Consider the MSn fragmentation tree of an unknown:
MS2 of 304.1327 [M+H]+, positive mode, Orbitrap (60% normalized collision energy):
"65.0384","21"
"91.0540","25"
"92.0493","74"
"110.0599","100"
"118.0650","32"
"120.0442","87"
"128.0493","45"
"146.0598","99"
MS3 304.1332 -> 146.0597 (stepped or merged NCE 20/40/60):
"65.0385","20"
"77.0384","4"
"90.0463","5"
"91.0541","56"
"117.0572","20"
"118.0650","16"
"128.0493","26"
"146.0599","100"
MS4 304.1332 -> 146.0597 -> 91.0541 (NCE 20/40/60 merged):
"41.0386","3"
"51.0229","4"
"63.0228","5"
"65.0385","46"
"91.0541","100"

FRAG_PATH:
C20H18NO2+ -(C11H10O)-> C9H8NO+ -(C2HNO)-> C7H7+
FORMULA: C20H17NO2
SMILES: c1cc(N=Cc2c(OC)ccc3ccccc23)cc(C(C)=O)c1
